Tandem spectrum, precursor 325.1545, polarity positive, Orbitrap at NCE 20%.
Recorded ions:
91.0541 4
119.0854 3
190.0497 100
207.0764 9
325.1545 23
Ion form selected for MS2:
[M+H]+
Elemental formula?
C19H20N2O3
Functional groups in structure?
amide, lactam, benzene ring
Which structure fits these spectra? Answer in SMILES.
CC(CNC(=O)c1ccc2c(c1)C(=O)NCCO2)c1ccccc1
